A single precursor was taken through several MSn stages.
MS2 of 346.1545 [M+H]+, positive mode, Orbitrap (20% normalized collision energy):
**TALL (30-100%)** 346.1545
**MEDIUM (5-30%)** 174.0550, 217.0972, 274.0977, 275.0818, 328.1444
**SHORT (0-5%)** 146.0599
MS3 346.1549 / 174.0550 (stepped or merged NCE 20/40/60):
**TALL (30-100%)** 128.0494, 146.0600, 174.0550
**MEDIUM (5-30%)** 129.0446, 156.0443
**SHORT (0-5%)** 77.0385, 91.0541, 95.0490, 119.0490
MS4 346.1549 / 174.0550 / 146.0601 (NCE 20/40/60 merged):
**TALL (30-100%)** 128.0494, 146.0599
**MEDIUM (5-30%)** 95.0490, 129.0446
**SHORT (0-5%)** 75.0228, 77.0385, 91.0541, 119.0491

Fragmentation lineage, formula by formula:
C21H20N3O2+, minus C11H12N2 gives C10H8NO2+, minus CO gives C9H8NO+
formula	C21H19N3O2
smiles	CCC1COC(c2ccccc2NC(=O)c2ccc3ccccc3n2)=N1
